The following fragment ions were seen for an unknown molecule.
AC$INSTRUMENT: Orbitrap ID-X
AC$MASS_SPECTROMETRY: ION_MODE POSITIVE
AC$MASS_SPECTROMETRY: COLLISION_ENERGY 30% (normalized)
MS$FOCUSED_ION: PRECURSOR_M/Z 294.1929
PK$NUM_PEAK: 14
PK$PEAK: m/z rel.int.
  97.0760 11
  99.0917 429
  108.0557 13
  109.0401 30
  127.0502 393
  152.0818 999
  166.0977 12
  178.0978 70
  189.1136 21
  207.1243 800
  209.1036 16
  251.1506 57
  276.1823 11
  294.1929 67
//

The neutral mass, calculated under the [M+H]+ assumption, is 294.1929 - 1.0073 = 293.1856 Da.
Taking C14H23N5O2 from the 6 candidates at 5 ppm (+1.5 ppm error, RDBE 6).
Here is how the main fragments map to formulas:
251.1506 C12H19N4O2+, loss of C2H5N
207.1243 C10H15N4O+, loss of C4H9NO
178.0978 C9H12N3O+, loss of C5H12N2O
152.0818 C7H10N3O+, loss of C7H14N2O
109.0401 C5H5N2O+, loss of C9H19N3O
99.0917 C5H11N2+, loss of C9H13N3O2
Possible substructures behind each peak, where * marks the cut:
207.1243 *CN1CCN(C(=O)c2cn(C)cn2)CC1
178.0978 *CCN(CC*)C(=O)c1cn(C)cn1
109.0401 *C(=O)c1cn(C)cn1
99.0917 *CN1CCN(*)CC1
ID: CC(C)NC(=O)CN1CCN(C(=O)c2cn(C)cn2)CC1  FORMULA: C14H23N5O2
